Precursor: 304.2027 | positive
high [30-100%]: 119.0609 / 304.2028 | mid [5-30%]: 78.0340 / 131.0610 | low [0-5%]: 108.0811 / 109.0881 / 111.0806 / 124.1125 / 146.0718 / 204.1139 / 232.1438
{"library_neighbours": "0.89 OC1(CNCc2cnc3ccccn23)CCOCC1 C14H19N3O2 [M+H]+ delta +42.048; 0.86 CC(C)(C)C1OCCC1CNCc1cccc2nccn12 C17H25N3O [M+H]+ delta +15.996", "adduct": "[M+H]+", "candidate_formulas": "C17H25N3O2 (+2.5 ppm), C12H25F4N3O (+6.8 ppm), C10H22FN9O (+7.5 ppm); 10 CHNOPSFCl formulas within 10 ppm", "formula": "C17H25N3O2", "smiles": "C(C)OC1CC(O)(CNCc2cnc3ccccn23)C1(C)C", "instrument": "Bruker timsTOF Pro 2", "collision_energy": "20/40/60 eV combined", "ccs": "177.0"}
